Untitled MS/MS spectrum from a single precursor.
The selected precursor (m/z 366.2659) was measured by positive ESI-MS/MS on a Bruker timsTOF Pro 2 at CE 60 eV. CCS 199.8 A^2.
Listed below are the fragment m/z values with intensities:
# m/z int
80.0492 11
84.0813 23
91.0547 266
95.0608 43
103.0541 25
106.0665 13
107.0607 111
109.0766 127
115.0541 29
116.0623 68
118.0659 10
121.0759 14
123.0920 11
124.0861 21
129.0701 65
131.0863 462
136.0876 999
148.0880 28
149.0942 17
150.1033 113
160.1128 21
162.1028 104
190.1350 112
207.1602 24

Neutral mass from [M+H]+: 366.2659 - 1.0073 = 365.2586 Da.
How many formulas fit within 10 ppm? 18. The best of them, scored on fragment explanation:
C19H32FN5O -1.3 ppm, 100%
C22H31N5 +1.9 ppm, 100%
C19H35N5S -7.4 ppm, 100%
Parsimony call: C22H31N5 (+1.9 ppm, RDBE 10) beats C19H35N5S, which covers the fragments equally but needs more heteroatom kinds.
Major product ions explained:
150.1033 C8H12N3+, loss of C14H20N2
136.0876 C7H10N3+, loss of C15H22N2
131.0863 C10H11+, loss of C12H21N5
109.0766 C6H9N2+, loss of C16H23N3
91.0547 C7H7+, loss of C15H25N5; benzyl/tropylium
The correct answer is 1-(2,6-dimethylpyrimidin-4-yl)-N-(2-phenylpiperidin-4-yl)piperidin-4-amine, C22H31N5, SMILES c1(C)nc(C)cc(N2CCC(NC3CCNC(c4ccccc4)C3)CC2)n1.
